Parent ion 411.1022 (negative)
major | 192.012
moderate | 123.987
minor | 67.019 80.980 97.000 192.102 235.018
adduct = [M-H]-
candidate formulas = C21H20N2O5S (+0.4 ppm), C13H28Cl2FN2O5P (-0.5 ppm), C11H24ClF2N4O6P (+1.1 ppm); 230 CHNOPSFCl formulas within 10 ppm
formula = C21H20N2O5S
fragments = 192.102 C11H14NO2-; 192.012 C9H6NO2S-; 123.987 C5H2NOS-; 97.000 C4H3NS-
smiles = Cc1ccc(CC(CNC(=O)c2ccc(NC(=O)c3ccco3)s2)C(=O)O)cc1
name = 3-{[5-(furan-2-amido)thiophen-2-yl]formamido}-2-[(4-methylphenyl)methyl]propanoic acid
instrument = Bruker timsTOF Pro 2
collision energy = 40 eV
ccs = 196.3
